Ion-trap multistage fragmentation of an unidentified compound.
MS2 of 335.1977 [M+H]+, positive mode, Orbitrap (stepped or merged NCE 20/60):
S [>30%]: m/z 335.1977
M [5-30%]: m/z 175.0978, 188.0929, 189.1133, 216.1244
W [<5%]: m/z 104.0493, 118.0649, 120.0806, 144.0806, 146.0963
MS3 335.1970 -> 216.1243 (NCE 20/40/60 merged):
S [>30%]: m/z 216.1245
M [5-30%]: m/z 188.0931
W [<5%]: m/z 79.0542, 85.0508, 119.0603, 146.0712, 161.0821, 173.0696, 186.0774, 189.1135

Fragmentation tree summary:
C19H23N6+ -(C8H9N)-> C11H14N5+
{"formula": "C19H22N6", "smiles": "C1CCCc2c1nc1ncnn1c2N1CCN(c2ccccc2)CC1"}
